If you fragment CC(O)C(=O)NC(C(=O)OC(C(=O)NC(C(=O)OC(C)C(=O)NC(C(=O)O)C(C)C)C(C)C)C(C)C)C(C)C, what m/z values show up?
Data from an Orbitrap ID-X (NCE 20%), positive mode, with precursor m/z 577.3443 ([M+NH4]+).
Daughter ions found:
144.1023,5
172.0970,10 C8H14NO3+
172.1334,9 C9H18NO2+
200.1282,5 C10H18NO3+
272.1494,8 C13H22NO5+
343.2226,100 C17H31N2O5+
371.2173,72 C18H31N2O6+
389.2282,6 C18H33N2O7+
443.2384,3 C21H35N2O8+
514.3112,19 C25H44N3O8+
542.3054,5 C26H44N3O9+
560.3165,4 C26H46N3O10+
